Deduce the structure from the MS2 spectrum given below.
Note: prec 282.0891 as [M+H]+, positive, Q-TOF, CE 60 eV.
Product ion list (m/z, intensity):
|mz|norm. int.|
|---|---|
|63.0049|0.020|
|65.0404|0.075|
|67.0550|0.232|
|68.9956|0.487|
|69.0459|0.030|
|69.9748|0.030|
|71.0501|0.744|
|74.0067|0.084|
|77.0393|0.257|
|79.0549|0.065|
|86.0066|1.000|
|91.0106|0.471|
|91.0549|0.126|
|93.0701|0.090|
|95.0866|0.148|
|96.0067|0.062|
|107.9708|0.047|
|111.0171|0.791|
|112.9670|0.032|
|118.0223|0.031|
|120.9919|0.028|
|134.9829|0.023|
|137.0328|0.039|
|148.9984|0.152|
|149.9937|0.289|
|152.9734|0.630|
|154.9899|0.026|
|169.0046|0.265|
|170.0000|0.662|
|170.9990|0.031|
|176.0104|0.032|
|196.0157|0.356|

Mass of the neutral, [M+H]+ basis: 282.0891 - 1.0073 = 281.0818 Da
Candidate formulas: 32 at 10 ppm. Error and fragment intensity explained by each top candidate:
C9H17Cl2N5O +2.9 ppm, 28%
C10H14F3N3OS +3.0 ppm, 53%
C8H17ClN5O2P +3.5 ppm, 35%
C10H17F2N3S2 -4.9 ppm, 27%
C13H13F2N3S +7.1 ppm, 29%
Assigned: C10H14F3N3OS; ppm error +3.0; rings + double bonds 4.
Fragment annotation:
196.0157 C5H5F3N3S+, loss of C5H10O
170.0000 C3H3F3N3S+, loss of C7H12O
152.9734 C3F3N2S+, loss of C7H15NO
149.9937 C3H2F2N3S+, loss of C7H13FO
95.0866 C7H11+, loss of C3H4F3N3OS
93.0701 C7H9+, loss of C3H6F3N3OS
71.0501 C4H7O+, loss of C6H8F3N3S
68.9956 CF3+, loss of C9H15N3OS
67.0550 C5H7+, loss of C5H8F3N3OS
Bond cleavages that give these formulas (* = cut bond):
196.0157 *C(C)Nc1nnc(C(F)(F)F)s1
170.0000 *Nc1nnc(C(F)(F)F)s1
152.9734 *c1nnc(C(F)(F)F)s1
71.0501 *C1CCCO1
Record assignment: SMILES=CC(CC1CCCO1)Nc1nnc(C(F)(F)F)s1; formula=C10H14F3N3OS
